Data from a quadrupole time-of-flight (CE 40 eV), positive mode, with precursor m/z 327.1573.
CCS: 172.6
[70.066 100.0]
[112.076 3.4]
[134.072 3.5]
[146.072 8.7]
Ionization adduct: [M+H]+
Elemental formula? C16H18N6O2
Top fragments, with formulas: 146.072 C8H8N3+; 134.072 C7H8N3+; 112.076 C6H10NO+; 70.066 C4H8N+
Functional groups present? amide, pyridine, pyrrolidine, pyrazole
Assigned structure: n1cc(C)cc2cnn(Cc3nc(C4CCCN4C(C)=O)no3)c12
